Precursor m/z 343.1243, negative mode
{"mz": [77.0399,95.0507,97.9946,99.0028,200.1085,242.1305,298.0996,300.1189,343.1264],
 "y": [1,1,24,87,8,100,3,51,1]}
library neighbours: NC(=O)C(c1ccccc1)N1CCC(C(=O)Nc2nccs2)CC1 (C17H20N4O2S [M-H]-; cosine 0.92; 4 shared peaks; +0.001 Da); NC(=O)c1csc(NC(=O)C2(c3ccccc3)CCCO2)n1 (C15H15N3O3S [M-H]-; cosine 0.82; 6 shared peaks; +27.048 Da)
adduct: [M-H]-
neutral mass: 344.1307
formula: C17H20N4O2S
fragments: 300.1189 C16H18N3OS-, 298.0996 C16H16N3OS-, 242.1305 C14H16N3O-, 200.1085 C13H14NO-, 99.0028 C3H3N2S-, 97.9946 C3H2N2S-
rdbe: 10
groups: amide; tertiary amine; benzene ring; piperidine; thiazole
smiles: C1CC(C(=O)Nc2nccs2)CN(C(C(N)=O)c2ccccc2)C1
instrument: Bruker timsTOF Pro 2
collision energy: 40 eV
ccs: 180.3
